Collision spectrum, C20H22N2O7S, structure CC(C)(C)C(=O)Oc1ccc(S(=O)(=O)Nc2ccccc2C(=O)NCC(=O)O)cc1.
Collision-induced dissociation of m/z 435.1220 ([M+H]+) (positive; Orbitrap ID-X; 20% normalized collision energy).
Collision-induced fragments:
389.116 3 C19H21N2O5S+
378.099 2
360.090 60 C18H18NO5S+
276.032 21 C13H10NO4S+
194.069 6 C9H10N2O3+
177.066 26 C9H9N2O2+
149.071 5 C8H9N2O+
120.044 7 C7H6NO+
57.070 100 C4H9+
